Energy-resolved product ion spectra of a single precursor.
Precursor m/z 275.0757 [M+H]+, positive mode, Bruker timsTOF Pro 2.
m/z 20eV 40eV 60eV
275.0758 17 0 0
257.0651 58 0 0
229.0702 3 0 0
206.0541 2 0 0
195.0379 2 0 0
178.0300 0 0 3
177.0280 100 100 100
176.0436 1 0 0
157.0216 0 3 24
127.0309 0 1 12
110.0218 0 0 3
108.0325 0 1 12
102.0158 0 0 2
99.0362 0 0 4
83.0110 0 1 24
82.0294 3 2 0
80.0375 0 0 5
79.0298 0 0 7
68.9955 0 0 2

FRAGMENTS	257.0651 C10H8F3N4O+; 177.0280 C6H4F3N2O+; 83.0110 C2H2F3+
FORMULA	C10H9F3N4O2
SMILES	O=C(NCc1ccon1)c1ccn(CC(F)(F)F)n1
